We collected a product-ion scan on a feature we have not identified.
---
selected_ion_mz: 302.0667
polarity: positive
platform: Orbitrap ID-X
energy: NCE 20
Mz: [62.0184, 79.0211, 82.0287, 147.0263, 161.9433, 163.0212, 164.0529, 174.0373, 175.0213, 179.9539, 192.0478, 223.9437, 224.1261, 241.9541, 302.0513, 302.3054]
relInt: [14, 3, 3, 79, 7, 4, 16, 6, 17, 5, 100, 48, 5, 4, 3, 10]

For [M+H]+ the neutral molecule weighs 302.0667 - 1.0073 = 301.0594.
For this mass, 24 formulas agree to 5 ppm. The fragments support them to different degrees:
C16H15NOS2 -0.3 ppm, 78%
C8H17ClFN5S2 -1.2 ppm, 76%
C13H13F2NO3S +3.3 ppm, 78%
C13H16FNO2S2 -4.1 ppm, 78%
Fragment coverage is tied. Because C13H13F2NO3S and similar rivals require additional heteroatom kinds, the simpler C16H15NOS2 is chosen (-0.3 ppm; RDBE 10).
What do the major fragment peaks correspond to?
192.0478 C10H10NOS+, loss of C6H6S
175.0213 C10H7OS+, loss of C6H9NS
174.0373 C10H8NS+, loss of C6H8OS
164.0529 C9H10NS+, loss of C7H6OS
163.0212 C9H7OS+, loss of C7H9NS
147.0263 C9H7S+, loss of C7H9NOS
Taken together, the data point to 3,3-bis(phenylsulfanyl)-2-pyrrolidinone (C16H15NOS2; O=C1NCCC1(Sc1ccccc1)Sc1ccccc1).
